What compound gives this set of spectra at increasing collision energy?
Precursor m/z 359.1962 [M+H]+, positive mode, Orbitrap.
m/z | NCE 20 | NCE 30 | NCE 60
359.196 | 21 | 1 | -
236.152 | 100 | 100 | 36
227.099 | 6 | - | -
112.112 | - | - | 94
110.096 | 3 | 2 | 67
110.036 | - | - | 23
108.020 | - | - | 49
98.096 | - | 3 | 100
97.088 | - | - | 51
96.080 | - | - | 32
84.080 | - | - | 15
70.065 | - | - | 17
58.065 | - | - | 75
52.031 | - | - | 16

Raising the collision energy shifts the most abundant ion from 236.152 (C13H20N2O2+) to 98.096 (C6H12N+).
{"formula": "C20H26N2O4", "smiles": "c1cc(COc2ccccc2OC)oc1C(=O)NCC1CCCN(C)C1"}
